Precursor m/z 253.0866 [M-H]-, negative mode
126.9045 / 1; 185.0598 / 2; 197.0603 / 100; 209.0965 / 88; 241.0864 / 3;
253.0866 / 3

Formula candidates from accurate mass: C16H14O3 (-1.6 ppm), C11H15ClN4O (+1.7 ppm), C11H14F4O2 (+3.5 ppm); 13 CHNOPSFCl formulas within 5 ppm
Anyone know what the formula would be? C16H14O3
Interpreted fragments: 209.0965 C15H13O-
2D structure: CC(C(=O)O)c1cccc(C(=O)c2ccccc2)c1
Instrument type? Orbitrap ID-X
Collision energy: stepped or merged NCE 15/20/60
